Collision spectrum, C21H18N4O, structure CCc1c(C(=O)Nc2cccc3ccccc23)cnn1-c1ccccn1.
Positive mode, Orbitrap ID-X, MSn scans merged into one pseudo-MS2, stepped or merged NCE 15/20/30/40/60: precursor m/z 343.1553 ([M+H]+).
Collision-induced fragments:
1) 343.155 / 100
2) 200.082 / 71
3) 174.103 / 4
4) 173.071 / 4
5) 172.087 / 19
6) 171.079 / 2
7) 157.063 / 4
8) 155.060 / 12
9) 145.076 / 24
10) 144.081 / 3
11) 143.073 / 2
12) 133.076 / 2
13) 131.060 / 5
14) 96.044 / 33
15) 78.034 / 25
16) 68.049 / 2
17) 51.023 / 6
